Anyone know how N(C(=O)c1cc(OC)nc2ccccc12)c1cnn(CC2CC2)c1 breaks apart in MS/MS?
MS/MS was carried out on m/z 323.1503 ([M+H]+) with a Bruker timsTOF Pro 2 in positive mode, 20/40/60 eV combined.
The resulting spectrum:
large (30-100%)	323.1506,159.0681
medium (5-30%)	269.1031,158.0605,144.0448,130.0654,128.0494,127.0421,116.0497
small (0-5%)	186.0548,168.0800,167.0728
